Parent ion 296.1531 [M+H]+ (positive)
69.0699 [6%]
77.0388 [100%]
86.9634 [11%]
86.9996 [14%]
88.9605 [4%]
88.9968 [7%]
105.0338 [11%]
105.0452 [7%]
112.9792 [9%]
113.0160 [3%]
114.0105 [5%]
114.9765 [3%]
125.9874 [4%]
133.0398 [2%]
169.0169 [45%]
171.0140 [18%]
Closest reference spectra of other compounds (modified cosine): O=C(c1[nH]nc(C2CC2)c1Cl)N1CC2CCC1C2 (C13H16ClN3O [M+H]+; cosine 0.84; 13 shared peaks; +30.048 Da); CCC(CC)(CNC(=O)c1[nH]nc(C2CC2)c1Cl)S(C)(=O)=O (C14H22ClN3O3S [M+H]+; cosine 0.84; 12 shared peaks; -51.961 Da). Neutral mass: 295.1451. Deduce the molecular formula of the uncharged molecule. C15H22ClN3O. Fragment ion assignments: 169.0169 C7H6ClN2O+, 105.0452 C6H5N2+, 69.0699 C5H9+. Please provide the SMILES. C1CCCCCC(NC(=O)c2[nH]nc(C3CC3)c2Cl)C1. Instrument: Bruker timsTOF Pro 2. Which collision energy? 60 eV. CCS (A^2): 172.2.
